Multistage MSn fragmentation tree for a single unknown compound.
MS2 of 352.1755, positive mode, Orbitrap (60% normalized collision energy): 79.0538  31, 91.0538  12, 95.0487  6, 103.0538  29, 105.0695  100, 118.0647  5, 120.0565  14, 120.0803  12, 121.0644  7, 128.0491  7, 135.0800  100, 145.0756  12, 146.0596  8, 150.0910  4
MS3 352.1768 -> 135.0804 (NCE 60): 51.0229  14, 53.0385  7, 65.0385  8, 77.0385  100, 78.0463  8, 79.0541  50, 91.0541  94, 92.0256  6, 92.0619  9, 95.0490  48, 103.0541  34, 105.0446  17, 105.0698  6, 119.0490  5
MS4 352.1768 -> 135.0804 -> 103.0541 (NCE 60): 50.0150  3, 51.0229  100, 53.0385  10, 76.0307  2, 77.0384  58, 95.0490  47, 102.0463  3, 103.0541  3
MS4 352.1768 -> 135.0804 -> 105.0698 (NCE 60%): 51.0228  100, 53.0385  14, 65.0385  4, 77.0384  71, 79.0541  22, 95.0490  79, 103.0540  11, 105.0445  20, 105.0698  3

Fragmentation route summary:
C19H22N5O2+ -(C10H11N5O)-> C9H11O+ -(CH4O)-> C8H7+
C19H22N5O2+ -(C10H11N5O)-> C9H11O+ -(CH2O)-> C8H9+
Adduct: [M+H]+
Formula: C19H21N5O2
Smiles: COc1ccc(CCNC(=O)C(Cc2ccccc2)n2cnnn2)cc1
